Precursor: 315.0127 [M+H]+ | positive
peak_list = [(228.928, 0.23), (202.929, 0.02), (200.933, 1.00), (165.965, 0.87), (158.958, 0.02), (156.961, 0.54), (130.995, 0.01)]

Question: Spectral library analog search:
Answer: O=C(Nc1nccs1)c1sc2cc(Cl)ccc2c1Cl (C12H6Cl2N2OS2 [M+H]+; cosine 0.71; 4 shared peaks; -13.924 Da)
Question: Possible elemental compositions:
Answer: C13H12Cl2N2OS (+2.2 ppm), C7H13ClF2O7S (+5.0 ppm), C16H8ClFN2S (-8.4 ppm), C11H5F3N4O2S (-9.9 ppm); 95 CHNOPSFCl formulas within 10 ppm
Question: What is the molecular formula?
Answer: C13H12Cl2N2OS
Question: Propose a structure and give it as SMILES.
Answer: NC1CCN(C(=O)c2sc3cc(Cl)ccc3c2Cl)C1
Question: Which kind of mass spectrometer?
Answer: Bruker timsTOF Pro 2
Question: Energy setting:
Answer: 60 eV
Question: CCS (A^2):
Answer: 165.8
